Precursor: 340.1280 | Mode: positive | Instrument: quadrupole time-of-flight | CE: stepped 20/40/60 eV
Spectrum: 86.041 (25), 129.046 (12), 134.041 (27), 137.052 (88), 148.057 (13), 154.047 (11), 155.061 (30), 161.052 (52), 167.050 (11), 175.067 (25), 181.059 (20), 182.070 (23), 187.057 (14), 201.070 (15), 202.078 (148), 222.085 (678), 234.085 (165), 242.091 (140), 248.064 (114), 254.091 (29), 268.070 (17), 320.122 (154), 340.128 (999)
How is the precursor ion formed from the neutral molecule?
[M+H]+
Exact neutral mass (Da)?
339.1195
Precursor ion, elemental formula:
C16H17F3N3O2+
Top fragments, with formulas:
320.122 C16H16F2N3O2+, 242.091 C11H11F3N3+
Q: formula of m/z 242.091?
C11H11F3N3+
Which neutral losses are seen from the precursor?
FH (hydrogen fluoride) to 320.122
Formula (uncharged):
C16H16F3N3O2
Unsaturation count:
9
Which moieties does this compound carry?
amide, benzene ring, pyrazole, trifluoromethyl
Q: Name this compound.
N-{3-methyl-1-[2-(trifluoromethyl)phenyl]-1H-pyrazol-5-yl}oxolane-3-carboxamide
SMILES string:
Cc1cc(NC(=O)C2CCOC2)n(-c2ccccc2C(F)(F)F)n1
